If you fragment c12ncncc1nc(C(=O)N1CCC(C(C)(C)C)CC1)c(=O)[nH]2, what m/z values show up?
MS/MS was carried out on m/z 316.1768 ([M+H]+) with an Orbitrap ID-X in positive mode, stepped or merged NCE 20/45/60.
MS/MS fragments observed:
strong (>30%): 140.143 147.030 316.177
medium (5-30%): 56.049 57.070 77.013 93.008 104.024 121.051 149.046
weak (<5%): 55.054 69.070 112.075 120.019 275.176
